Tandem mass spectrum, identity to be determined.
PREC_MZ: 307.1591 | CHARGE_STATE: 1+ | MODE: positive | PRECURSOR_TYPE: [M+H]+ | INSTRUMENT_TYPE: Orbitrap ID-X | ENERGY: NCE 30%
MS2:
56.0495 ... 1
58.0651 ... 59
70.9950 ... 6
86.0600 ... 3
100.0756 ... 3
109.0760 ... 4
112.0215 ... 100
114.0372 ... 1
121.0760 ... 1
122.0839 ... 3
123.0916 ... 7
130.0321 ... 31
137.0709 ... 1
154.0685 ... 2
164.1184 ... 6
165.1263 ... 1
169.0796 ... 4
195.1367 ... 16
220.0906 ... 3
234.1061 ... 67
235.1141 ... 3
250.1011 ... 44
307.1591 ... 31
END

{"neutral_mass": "306.1514", "precursor_ion": "C15H23N4OS+", "fragments": "250.1011 C12H16N3OS+; 234.1061 C12H16N3S+; 195.1367 C10H17N3O+; 164.1184 C9H14N3+; 123.0916 C7H11N2+; 112.0215 C5H6NS+; 109.0760 C6H9N2+; 58.0651 C3H8N+", "diagnostic_ions": "100.0756 = methylene-morpholinium", "formula": "C15H22N4OS", "rdbe": "7", "groups": "tertiary amine; morpholine; pyrazole; thiazole", "smiles": "Cc1nc(Cn2nc(C)c(C3COCCN3C)c2C)cs1"}
